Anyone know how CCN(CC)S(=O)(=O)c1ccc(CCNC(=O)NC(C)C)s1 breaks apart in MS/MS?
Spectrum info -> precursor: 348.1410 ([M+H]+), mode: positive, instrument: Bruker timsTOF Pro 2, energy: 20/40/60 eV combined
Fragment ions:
72.081 137 "C4H10N+", 93.058 586, 97.011 187 "C5H5S+", 99.027 303 "C5H7S+", 111.027 379 "C6H7S+", 126.038 1000 "C6H8NS+", 182.100 450, 211.091 478 "C10H15N2OS+", 246.062 337 "C10H16NO2S2+", 263.089 430 "C10H19N2O2S2+", 289.068 409 "C11H17N2O3S2+", 348.142 253 "C14H26N3O3S2+"
